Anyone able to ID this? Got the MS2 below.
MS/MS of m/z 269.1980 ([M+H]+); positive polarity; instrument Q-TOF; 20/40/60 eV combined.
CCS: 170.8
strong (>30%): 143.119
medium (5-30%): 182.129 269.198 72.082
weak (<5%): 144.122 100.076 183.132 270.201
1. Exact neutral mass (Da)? 268.1899
2. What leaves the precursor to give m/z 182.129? C4H9NO
3. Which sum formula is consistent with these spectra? C13H24N4O2
4. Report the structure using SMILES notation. CC(C)(C)c1nnc(CN(C)CC(=O)NC(C)C)o1
